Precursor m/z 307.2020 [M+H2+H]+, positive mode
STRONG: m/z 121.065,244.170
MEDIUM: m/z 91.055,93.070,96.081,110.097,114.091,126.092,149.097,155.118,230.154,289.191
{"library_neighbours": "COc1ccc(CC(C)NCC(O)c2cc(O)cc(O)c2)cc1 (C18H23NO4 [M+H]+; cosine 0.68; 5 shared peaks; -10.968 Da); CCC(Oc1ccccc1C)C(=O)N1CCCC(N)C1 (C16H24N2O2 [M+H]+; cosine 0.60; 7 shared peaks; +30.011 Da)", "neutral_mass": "304.1787", "formula": "C17H24N2O3", "precursor_ion": "C17H27N2O3+", "fragments": "244.170 C16H22NO+, 121.065 C8H9O+, 91.055 C7H7+", "name": "2-{3-hydroxy-1-[3-(2-methoxyphenyl)prop-2-en-1-yl]piperidin-3-yl}acetamide", "smiles": "c1(OC)ccccc1C=CCN1CCCC(O)(CC(N)=O)C1", "instrument": "Bruker timsTOF Pro 2", "collision_energy": "40 eV", "ccs": "168.0"}
